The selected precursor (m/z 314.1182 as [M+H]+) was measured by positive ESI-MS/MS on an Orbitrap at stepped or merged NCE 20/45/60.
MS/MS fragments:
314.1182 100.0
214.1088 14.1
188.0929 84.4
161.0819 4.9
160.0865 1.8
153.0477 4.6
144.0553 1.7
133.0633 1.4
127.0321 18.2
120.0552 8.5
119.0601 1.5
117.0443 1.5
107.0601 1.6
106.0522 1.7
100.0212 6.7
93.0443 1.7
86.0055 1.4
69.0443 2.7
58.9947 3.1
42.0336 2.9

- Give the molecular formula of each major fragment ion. 214.1088 C11H12N5+; 188.0929 C9H10N5+; 161.0819 C8H9N4+; 153.0477 C7H9N2S+; 127.0321 C5H7N2S+; 120.0552 C6H6N3+
- Composition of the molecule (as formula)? C14H15N7S
- Groups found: aniline nitrogen; piperazine; pyrazole; thiazole
- Elucidated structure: N1(c2nccs2)CCN(c2ccc(-n3cccn3)nn2)CC1
